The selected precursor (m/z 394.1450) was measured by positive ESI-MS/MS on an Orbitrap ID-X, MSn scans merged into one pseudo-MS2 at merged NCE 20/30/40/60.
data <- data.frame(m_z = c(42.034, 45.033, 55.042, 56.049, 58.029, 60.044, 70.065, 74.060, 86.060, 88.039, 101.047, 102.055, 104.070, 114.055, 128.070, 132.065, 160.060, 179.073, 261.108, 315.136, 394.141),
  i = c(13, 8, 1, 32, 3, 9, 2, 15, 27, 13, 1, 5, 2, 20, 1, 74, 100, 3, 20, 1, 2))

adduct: [M+H]+
candidate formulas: C14H23N3O10 (-1.6 ppm), C15H24FN3O6S (+1.9 ppm), C14H29ClFNO6S (-2.8 ppm), C15H19N7O6 (-5.0 ppm); 64 CHNOPSFCl formulas within 5 ppm
formula: C14H23N3O10
name: Pentetic acid
smiles: O=C(O)CN(CCN(CCN(CC(=O)O)CC(=O)O)CC(=O)O)CC(=O)O
